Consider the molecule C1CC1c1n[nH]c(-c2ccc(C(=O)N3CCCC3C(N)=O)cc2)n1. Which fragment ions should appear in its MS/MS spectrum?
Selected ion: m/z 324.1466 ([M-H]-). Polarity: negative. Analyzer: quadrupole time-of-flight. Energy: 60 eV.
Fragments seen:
102.035 35 C7H4N-
115.030 96
183.080 999
184.088 133 C11H10N3-
209.084 87 C12H9N4-
CCS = 189.8
